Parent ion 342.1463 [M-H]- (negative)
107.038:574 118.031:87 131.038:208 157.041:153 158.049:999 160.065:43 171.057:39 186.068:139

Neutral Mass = 343.1532
Formula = C18H21N3O4
Fragments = 186.068 C10H8N3O-; 158.049 C9H6N2O-; 157.041 C9H5N2O-; 118.031 C7H4NO-; 107.038 C6H5NO-
Rdbe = 10
Groups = carboxylic acid; amide; methoxy; benzene ring; pyrazole
Smiles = COc1ccc(-n2ccc(CNC(=O)C3CCC(C(=O)O)C3)n2)cc1
Instrument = Bruker timsTOF Pro 2
Collision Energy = 60 eV
Ccs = 194.9
